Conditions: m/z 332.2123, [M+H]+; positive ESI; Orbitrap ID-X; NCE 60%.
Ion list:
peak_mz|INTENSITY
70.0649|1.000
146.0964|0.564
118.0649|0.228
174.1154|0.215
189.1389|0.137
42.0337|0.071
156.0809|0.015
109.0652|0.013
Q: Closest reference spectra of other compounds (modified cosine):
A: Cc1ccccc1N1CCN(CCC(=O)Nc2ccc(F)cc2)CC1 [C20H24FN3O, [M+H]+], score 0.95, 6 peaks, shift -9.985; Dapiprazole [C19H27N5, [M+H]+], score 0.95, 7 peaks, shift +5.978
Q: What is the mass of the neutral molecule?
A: 331.2048
Q: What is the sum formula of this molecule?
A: C22H25N3
Q: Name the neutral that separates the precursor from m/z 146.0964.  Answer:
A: C12H14N2
Q: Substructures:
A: tertiary amine; aniline nitrogen; benzene ring; pyridine; piperazine
Q: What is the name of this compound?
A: Centhaquine
Q: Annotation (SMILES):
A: Cc1cccc(N2CCN(CCc3ccc4ccccc4n3)CC2)c1
